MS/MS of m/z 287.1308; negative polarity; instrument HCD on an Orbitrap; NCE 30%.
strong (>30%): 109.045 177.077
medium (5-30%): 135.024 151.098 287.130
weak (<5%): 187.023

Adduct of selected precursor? [M-H]-. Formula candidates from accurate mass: C15H17FN4O (-2.0 ppm), C10H17F5N4 (+2.6 ppm), C8H14F2N10 (+3.4 ppm), C12H23F3O2S (+3.4 ppm); 12 CHNOPSFCl formulas within 5 ppm. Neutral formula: C15H17FN4O. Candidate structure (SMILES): O=C(Cc1cccc(F)c1)Nc1cn[nH]c1C1CCNC1.
